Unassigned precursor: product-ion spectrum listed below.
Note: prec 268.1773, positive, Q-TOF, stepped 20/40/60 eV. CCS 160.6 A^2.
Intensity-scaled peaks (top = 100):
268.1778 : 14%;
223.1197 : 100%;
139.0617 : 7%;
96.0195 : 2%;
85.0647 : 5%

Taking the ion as [M+H]+, the neutral mass is 268.1773 - 1.0073 = 267.1700 Da.
My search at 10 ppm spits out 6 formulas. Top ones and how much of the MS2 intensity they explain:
C12H21N5O2 +1.9 ppm, 100%
C10H26N3O3P -4.3 ppm, 98%
C11H26ClN3O2 -5.0 ppm, 93%
C7H22ClN9 +5.1 ppm, 100%
C11H25NO6 +6.9 ppm, 93%
Peak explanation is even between C12H21N5O2 and C7H22ClN9. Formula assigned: C12H21N5O2 (+1.9 ppm, RDBE 5).
Peak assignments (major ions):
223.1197 C10H15N4O2+, loss of dimethylamine or ethylamine (C2H7N)
139.0617 C5H7N4O+, loss of C7H15NO
85.0647 C5H9O+, loss of C7H13N5O
Assign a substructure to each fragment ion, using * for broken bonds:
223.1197 *CCN(CC1CCCO1)C(=O)c1c[nH]nn1
85.0647 *CC1CCCO1
Output: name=N-[2-(dimethylamino)ethyl]-N-[(oxolan-2-yl)methyl]-1H-1,2,3-triazole-4-carboxamide; formula=C12H21N5O2; smiles=C1COC(CN(CCN(C)C)C(=O)c2c[nH]nn2)C1
